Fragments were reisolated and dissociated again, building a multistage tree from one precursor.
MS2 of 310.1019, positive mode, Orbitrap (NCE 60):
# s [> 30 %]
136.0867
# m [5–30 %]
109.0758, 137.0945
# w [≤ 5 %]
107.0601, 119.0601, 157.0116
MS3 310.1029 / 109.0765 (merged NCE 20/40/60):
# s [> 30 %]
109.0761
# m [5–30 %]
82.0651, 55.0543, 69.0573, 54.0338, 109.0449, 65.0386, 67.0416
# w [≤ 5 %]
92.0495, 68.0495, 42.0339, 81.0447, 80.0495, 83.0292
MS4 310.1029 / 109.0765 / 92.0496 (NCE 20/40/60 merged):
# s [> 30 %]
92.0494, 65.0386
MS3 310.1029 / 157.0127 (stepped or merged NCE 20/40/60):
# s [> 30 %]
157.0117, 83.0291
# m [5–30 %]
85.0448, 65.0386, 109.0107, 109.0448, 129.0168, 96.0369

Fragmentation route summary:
C14H17FN3O2S+, minus C8H8FNO2S gives C6H9N2+, minus H3N gives C6H6N+
C14H17FN3O2S+, minus C7H11N3O gives C7H6FOS+
1. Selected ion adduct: [M+H]+
2. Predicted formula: C14H16FN3O2S
3. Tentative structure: S(=O)(=O)(Nc1c2c(nn1C)CCC2)c1ccc(C)cc1F
